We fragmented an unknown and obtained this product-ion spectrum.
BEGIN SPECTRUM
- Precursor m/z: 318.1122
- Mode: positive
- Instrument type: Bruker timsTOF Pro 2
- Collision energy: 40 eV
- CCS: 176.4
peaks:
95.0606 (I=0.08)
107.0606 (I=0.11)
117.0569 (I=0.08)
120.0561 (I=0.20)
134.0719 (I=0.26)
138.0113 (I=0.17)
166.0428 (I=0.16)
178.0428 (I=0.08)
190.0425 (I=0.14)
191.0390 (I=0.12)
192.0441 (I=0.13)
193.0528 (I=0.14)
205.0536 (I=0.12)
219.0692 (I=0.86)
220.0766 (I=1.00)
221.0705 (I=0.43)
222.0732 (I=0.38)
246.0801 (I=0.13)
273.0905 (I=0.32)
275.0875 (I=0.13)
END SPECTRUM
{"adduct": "[M+H]+", "formula": "C15H16ClN5O", "groups": "amide; aniline nitrogen; benzene ring; piperazine; aryl chloride", "name": "6-[4-(4-chlorophenyl)piperazin-1-yl]pyrazine-2-carboxamide", "smiles": "NC(=O)c1cncc(N2CCN(c3ccc(Cl)cc3)CC2)n1"}
